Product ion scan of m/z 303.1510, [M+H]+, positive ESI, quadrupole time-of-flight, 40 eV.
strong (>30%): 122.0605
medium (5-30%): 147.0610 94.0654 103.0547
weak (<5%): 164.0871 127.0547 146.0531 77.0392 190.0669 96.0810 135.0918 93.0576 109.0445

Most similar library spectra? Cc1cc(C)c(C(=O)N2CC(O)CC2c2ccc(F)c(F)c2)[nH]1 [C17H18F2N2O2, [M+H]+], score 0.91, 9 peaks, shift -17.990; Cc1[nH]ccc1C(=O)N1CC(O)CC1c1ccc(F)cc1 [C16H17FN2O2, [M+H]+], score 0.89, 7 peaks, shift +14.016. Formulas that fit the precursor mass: C14H20F2N2O3 (-1.6 ppm), C17H19FN2O2 (+2.2 ppm), C9H23FN4O4S (+4.4 ppm); 30 CHNOPSFCl formulas within 10 ppm. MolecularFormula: C17H19FN2O2. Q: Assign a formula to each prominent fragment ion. 164.0871 C10H11FN+, 147.0610 C10H8F+, 122.0605 C7H8NO+, 103.0547 C8H7+, 94.0654 C6H8N+. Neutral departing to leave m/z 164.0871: C7H9NO2. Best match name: 1-(3,5-dimethyl-1H-pyrrole-2-carbonyl)-5-(3-fluorophenyl)pyrrolidin-3-ol. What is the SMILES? Cc1cc(C)c(C(=O)N2CC(O)CC2c2cccc(F)c2)[nH]1.
